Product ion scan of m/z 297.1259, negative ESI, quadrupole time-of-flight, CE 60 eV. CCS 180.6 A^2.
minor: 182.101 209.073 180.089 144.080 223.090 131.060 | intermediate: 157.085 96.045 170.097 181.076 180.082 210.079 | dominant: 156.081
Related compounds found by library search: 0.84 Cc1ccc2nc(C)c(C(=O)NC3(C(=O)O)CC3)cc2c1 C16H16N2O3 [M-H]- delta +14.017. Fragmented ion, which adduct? [M-H]-. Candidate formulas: C15H23O4P (-0.7 ppm), C17H18F4 (-4.3 ppm), C12H24FO5P (-4.6 ppm), C17H18N2O3 (+4.8 ppm); 33 CHNOPSFCl formulas within 10 ppm. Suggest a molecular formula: C17H18N2O3. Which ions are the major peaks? 210.079 C13H10N2O-, 209.073 C13H9N2O-, 156.081 C11H10N-, 96.045 C5H6NO-. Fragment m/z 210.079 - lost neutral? C4H7O2. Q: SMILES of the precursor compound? C1(NC(=O)c2cc3cc(C)ccc3nc2C)(C(=O)O)CCC1.
